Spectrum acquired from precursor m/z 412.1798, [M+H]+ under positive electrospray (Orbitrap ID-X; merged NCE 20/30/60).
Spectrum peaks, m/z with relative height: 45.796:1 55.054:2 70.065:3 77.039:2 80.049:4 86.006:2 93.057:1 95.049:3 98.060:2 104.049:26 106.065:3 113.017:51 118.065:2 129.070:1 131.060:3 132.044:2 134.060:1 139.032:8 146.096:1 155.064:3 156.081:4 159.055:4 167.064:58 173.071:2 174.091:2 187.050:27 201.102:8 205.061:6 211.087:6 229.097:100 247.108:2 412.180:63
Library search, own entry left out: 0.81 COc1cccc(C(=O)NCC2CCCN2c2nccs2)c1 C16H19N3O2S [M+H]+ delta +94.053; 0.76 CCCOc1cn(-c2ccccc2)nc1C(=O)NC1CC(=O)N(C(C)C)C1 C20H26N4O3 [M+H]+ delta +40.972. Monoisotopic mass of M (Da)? 411.1729. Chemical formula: C21H25N5O2S. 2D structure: CCCOc1cn(-c2ccccc2)nc1C(=O)NC1CCN(c2nccs2)CC1.
